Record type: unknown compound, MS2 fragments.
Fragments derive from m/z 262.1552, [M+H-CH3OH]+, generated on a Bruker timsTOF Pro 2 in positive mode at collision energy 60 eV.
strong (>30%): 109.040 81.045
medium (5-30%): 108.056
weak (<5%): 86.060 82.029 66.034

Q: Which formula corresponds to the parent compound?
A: C15H23N3O3
Q: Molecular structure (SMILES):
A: COC1CCCC1C1COCCN1C(=O)c1c[nH]c(C)n1
